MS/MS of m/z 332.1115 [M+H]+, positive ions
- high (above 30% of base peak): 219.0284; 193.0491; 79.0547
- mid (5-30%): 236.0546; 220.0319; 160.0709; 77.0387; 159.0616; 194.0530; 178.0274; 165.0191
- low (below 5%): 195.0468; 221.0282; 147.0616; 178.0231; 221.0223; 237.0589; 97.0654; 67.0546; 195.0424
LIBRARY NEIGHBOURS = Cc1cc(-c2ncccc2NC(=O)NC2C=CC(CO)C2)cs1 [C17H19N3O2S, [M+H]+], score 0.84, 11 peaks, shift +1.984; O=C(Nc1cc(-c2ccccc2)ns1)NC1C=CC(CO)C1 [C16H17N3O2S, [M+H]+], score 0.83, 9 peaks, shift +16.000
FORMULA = C18H18FNO2S
FRAGMENTS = 236.0546 C12H11FNOS+; 219.0284 C12H8FOS+; 193.0491 C11H10FS+; 79.0547 C6H7+; 77.0387 C6H5+
SMILES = Cc1sc(C(=O)NC2C=CC(CO)C2)cc1-c1ccc(F)cc1
INSTRUMENT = Bruker timsTOF Pro 2
COLLISION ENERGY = 40 eV
CCS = 182.1
